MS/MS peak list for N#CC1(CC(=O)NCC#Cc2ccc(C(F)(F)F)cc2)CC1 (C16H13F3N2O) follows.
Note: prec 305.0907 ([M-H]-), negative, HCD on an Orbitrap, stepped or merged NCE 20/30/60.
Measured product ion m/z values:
STRONG, > 30 %: 169.026 [C9H4F3-] / 257.089 [C15H11F2N2-] / 258.073 [C15H10F2NO-]. MEDIUM, 5–30 %: 106.029 [C6H4NO-] / 149.020 [C9H3F2-] / 249.064 [C13H8F3N2-] / 277.095 [C15H12F3N2-] / 305.088.
